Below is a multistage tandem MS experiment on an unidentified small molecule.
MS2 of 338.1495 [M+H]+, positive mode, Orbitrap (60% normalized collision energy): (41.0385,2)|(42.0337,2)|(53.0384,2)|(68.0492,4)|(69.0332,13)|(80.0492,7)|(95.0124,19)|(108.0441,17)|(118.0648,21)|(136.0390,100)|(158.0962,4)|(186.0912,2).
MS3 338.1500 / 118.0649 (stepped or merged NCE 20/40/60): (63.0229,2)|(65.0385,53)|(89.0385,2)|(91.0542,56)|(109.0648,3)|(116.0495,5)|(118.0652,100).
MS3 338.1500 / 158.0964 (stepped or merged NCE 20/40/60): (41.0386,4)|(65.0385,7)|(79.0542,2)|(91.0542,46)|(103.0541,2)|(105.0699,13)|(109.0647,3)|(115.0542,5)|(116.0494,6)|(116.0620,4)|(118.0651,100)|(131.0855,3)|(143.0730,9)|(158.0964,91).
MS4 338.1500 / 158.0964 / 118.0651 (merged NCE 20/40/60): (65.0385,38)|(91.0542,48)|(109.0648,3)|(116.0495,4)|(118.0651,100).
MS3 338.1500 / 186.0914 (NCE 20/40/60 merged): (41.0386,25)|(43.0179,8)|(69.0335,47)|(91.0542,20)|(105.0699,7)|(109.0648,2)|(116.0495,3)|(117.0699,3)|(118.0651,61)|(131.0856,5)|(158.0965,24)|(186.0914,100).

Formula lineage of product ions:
C19H20N3O3+, minus C11H12N2O3 gives C8H8N+
C19H20N3O3+, minus C8H8N2O3 gives C11H12N+, minus C3H4 gives C8H8N+
C19H20N3O3+, minus C7H8N2O2 gives C12H12NO+
Write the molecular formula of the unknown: C19H19N3O3. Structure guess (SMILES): Cc1ccc(-c2nc(CCNC(=O)c3ccc(=O)n(C)c3)co2)cc1.
